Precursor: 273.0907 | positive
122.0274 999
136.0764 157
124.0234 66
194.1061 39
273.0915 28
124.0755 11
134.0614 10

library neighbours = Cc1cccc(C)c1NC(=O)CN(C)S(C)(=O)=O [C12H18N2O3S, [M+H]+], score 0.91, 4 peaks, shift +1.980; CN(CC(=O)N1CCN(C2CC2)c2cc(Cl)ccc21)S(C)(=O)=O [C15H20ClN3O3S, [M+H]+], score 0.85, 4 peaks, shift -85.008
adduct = [M+H]+
candidate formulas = C11H16N2O4S (+1.3 ppm), C8H14F2N2O6 (+5.3 ppm), C12H17FN2S2 (+6.3 ppm), C9H13FN6OS (-7.8 ppm); 39 CHNOPSFCl formulas within 10 ppm
formula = C11H16N2O4S
smiles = COc1cccc(NC(=O)CN(C)S(C)(=O)=O)c1
instrument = Bruker timsTOF Pro 2
collision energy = 20 eV
ccs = 159.2
